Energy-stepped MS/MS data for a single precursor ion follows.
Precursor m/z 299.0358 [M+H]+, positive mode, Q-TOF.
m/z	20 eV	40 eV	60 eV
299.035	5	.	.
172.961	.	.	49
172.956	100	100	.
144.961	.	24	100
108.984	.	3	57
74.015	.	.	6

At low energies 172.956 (C7H3Cl2O+) dominates the spectrum; 144.961 (C6H3Cl2+) does so at high energies.
Formula: C13H12Cl2N2O2
Smiles: Cc1cc(CN(C)C(=O)c2ccc(Cl)cc2Cl)no1
